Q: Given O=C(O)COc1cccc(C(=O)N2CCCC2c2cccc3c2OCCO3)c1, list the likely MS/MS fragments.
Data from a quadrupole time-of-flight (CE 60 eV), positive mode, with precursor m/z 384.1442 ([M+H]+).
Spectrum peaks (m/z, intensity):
189.0919 13 C12H13O2+
179.0362 100 C9H7O4+
174.0685 25 C11H10O2+
151.0398 61 C8H7O3+
149.0607 12 C9H9O2+
123.0454 9 C7H7O2+
121.0291 18 C7H5O2+
118.0420 15 C8H6O+
117.0709 15 C9H9+
115.0550 19 C9H7+
109.0293 51 C6H5O2+
105.0341 20 C7H5O+
93.0343 24 C6H5O+
92.0265 18 C6H4O+
81.0345 11 C5H5O+
77.0397 23 C6H5+
